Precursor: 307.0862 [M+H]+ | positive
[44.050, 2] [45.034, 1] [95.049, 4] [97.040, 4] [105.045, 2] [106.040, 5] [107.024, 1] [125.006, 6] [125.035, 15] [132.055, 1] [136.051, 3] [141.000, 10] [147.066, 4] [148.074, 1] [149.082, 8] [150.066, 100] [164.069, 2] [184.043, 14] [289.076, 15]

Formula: C13H14N4O3S
Fragments: 289.076 C13H13N4O2S+, 184.043 C8H10NO2S+, 150.066 C7H8N3O+, 149.082 C7H9N4+, 147.066 C7H7N4+, 141.000 C6H5O2S+, 125.006 C6H5OS+, 106.040 C5H4N3+
Smiles: O=S(=O)(NCCNC(=O)c1cnccn1)c1ccccc1
Name: N-{2-[(phenylsulfonyl)amino]ethyl}pyrazine-2-carboxamide
Instrument: Orbitrap ID-X
Collision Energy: 30% (normalized)
